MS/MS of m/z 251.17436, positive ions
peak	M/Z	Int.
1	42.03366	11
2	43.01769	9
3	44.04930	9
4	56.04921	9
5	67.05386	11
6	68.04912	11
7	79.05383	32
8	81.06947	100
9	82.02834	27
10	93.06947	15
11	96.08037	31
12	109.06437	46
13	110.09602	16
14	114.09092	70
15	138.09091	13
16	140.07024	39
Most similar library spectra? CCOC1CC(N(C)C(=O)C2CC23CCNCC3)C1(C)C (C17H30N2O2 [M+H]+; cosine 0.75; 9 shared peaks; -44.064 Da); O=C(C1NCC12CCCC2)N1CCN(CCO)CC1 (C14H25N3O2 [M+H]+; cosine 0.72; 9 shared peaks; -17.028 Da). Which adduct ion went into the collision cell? [M+H]+. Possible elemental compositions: C9H23ClN6 (-0.8 ppm), C7H19FN8O (+2.0 ppm), C14H22N2O2 (-4.2 ppm). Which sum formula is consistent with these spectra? C14H22N2O2. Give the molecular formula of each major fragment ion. 140.07024 C7H10NO2+; 114.09092 C6H12NO+; 109.06437 C7H9O+; 81.06947 C6H9+; 79.05383 C6H7+. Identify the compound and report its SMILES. C1(C(=O)N2CC3CCC(C2)O3)CC12CCNCC2. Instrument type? Orbitrap ID-X. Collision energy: 60% (normalized).
